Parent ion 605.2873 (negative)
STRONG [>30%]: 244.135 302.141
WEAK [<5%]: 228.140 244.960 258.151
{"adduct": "[2M-H]-", "formula": "C17H21NO4", "fragments": "302.141 C17H20NO4-, 258.151 C16H20NO2-, 244.135 C15H18NO2-", "smiles": "Cc1cc(OCC(=O)O)ccc1NC(=O)C1CCC=CCC1", "instrument": "Bruker timsTOF Pro 2", "collision_energy": "20/40/60 eV combined", "ccs": "244.5"}
